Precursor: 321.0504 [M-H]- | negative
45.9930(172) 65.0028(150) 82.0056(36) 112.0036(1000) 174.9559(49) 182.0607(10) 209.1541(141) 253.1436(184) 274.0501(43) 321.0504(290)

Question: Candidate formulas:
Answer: C10H13ClF2N6S (-0.7 ppm), C11H15ClN2O7 (+2.8 ppm), C8H17F2N2O5PS (+4.0 ppm), C17H10N2O5 (-4.0 ppm), C12H14Cl2F2N4 (+4.1 ppm); 50 CHNOPSFCl formulas within 5 ppm
Question: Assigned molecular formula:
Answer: C17H10N2O5
Question: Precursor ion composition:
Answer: C17H9N2O5-
Question: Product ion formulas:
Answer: 274.0501 C17H8NO3-; 112.0036 C4H2NO3-; 82.0056 C4H2O2-; 65.0028 C4HO-; 45.9930 NO2-
Question: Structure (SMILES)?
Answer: O=C(Nc1ccc2c(c1)oc1ccccc12)c1ccc([N+](=O)[O-])o1
Question: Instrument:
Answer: Orbitrap ID-X
Question: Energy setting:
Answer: 20% (normalized)
